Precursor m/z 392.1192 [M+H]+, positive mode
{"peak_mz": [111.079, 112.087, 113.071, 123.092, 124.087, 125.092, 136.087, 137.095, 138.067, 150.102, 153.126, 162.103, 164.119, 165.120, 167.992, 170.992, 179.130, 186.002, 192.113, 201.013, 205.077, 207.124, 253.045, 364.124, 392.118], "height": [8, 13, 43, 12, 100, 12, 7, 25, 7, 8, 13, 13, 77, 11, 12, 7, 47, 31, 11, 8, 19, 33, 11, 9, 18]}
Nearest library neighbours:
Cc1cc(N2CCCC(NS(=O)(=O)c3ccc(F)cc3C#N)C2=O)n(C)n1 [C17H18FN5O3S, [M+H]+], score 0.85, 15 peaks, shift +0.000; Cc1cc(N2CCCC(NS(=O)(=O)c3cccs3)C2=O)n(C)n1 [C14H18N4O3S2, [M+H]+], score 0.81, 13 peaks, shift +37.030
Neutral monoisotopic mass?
391.1114
Which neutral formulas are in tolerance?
C16H25NO6S2 (-1.0 ppm), C17H18FN5O3S (+1.2 ppm), C12H13F4N9O2 (-2.3 ppm), C14H22ClF4N3OS (+2.8 ppm), C13H26FNO7S2 (-4.0 ppm); 140 CHNOPSFCl formulas within 10 ppm
Give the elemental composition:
C17H18FN5O3S
Identify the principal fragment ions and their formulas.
207.124 C10H15N4O+, 186.002 C7H5FNO2S+, 167.992 C7H3FNOS+, 162.103 C9H12N3+, 124.087 C6H10N3+, 123.092 C7H11N2+, 113.071 C5H9N2O+, 112.087 C5H10N3+
Which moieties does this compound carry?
lactam; nitrile; sulfonamide; benzene ring; pyrazole; aryl fluoride
Structure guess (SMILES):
Cc1cc(N2CCCC(NS(=O)(=O)c3cccc(F)c3C#N)C2=O)n(C)n1
What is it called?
2-cyano-N-[1-(1,3-dimethyl-1H-pyrazol-5-yl)-2-oxopiperidin-3-yl]-3-fluorobenzene-1-sulfonamide
Which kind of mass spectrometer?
Bruker timsTOF Pro 2
Which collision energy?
40 eV
Collision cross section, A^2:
186.5
